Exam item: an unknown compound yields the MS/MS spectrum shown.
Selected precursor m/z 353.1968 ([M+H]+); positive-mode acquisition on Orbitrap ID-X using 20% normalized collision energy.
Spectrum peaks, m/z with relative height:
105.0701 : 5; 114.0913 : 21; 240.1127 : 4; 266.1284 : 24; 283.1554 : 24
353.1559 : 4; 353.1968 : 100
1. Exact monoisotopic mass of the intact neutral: 352.1899
2. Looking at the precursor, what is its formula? C20H25N4O2+
3. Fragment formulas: 283.1554 C16H19N4O+, 266.1284 C16H16N3O+, 240.1127 C14H14N3O+, 114.0913 C6H12NO+, 105.0701 C8H9+
4. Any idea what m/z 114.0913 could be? C6H12NO+
5. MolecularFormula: C20H24N4O2
6. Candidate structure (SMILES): Cc1cccc(Cn2c(=O)n(CCNC(=O)C(C)C)c3ncccc32)c1
7. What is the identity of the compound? 2-METHYL-N-(2-{1-[(3-METHYLPHENYL)METHYL]-2-OXO-1H,2H,3H-IMIDAZO[4,5-B]PYRIDIN-3-YL}ETHYL)PROPANAMIDE
